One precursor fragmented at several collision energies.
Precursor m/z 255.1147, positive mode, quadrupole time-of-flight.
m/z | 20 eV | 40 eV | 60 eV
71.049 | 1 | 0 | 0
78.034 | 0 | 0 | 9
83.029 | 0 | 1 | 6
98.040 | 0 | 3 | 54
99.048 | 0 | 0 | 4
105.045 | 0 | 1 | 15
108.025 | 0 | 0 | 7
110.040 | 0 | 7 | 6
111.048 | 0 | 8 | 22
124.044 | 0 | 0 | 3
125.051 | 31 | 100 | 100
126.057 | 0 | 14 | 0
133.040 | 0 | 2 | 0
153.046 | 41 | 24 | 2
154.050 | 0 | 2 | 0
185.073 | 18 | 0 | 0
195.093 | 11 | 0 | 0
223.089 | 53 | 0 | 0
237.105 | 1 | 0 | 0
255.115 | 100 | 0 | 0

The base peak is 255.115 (C12H16FN2O3+) when the collision energy is low and 125.051 (C6H6FN2+) when it is high.
1. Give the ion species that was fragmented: [M+H]+
2. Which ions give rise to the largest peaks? 223.089 C11H12FN2O2+, 195.093 C10H12FN2O+, 185.073 C8H10FN2O2+, 153.046 C7H6FN2O+, 125.051 C6H6FN2+, 111.048 C6H6FN+, 105.045 C6H5N2+
3. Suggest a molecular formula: C12H15FN2O3
4. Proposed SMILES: COC(=O)Nc1ccc(NC(=O)C(C)C)cc1F
